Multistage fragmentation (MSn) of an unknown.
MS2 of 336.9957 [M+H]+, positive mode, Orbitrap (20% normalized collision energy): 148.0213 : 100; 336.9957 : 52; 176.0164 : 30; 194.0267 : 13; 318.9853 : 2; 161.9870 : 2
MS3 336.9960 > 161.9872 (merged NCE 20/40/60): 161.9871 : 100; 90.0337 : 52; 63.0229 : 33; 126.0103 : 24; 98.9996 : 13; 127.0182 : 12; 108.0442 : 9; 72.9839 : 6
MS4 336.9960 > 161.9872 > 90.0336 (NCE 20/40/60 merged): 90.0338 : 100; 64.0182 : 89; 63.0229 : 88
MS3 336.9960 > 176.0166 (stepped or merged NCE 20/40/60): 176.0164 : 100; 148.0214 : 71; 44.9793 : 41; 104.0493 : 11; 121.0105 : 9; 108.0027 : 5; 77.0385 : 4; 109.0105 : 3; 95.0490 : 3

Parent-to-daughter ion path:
C15H11Cl2N2OS+ -(C9H5NOS)-> C6H6Cl2N+ -(Cl2H2)-> C6H4N+
C15H11Cl2N2OS+ -(C6H5Cl2N)-> C9H6NOS+
1. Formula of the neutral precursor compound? C15H10Cl2N2OS
2. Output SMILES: c1(CC(=O)Nc2c(Cl)cccc2Cl)nc2ccccc2s1
